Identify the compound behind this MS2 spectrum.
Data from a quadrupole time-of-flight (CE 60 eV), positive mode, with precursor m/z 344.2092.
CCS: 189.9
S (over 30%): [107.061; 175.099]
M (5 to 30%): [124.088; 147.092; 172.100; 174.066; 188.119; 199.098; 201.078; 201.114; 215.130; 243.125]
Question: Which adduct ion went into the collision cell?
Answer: [M+H]+
Question: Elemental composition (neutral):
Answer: C18H25N5O2
Question: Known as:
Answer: 1-(4,6-dimethylpyrimidin-2-yl)-N-(oxan-3-yl)-3-(propan-2-yl)-1H-pyrazole-4-carboxamide
Question: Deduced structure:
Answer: Cc1cc(C)nc(-n2cc(C(=O)NC3CCCOC3)c(C(C)C)n2)n1
